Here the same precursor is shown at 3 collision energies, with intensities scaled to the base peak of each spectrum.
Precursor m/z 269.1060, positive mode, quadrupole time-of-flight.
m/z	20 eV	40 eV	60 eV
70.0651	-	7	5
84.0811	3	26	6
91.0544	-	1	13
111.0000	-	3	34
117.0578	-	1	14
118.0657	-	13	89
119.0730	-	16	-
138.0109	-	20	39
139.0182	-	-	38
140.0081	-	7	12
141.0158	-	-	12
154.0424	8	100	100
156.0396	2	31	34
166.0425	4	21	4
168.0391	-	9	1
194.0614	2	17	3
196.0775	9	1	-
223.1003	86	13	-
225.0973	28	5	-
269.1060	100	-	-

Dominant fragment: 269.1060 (C13H18ClN2O2+) at low energy, 154.0424 (C8H9ClN+) at high energy.
{"adduct": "[M+H]+", "formula": "C13H17ClN2O2", "smiles": "CC(C(=O)O)N1CCN(c2ccc(Cl)cc2)CC1"}
